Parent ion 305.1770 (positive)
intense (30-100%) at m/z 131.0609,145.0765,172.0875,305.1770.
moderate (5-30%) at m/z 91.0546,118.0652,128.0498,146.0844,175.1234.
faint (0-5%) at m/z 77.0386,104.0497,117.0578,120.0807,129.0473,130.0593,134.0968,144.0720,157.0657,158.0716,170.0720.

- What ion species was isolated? [M+H]+
- Exact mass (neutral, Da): 304.1688
- Which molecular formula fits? C19H20N4
- Can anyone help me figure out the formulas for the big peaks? 172.0875 C10H10N3+, 146.0844 C9H10N2+, 145.0765 C9H9N2+, 131.0609 C8H7N2+, 128.0498 C9H6N+
- Propose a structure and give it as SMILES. Cc1ccccc1N1CCN(c2ncnc3ccccc23)CC1
- Instrument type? Bruker timsTOF Pro 2
- CE: 20/40/60 eV combined
- CCS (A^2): 176.6
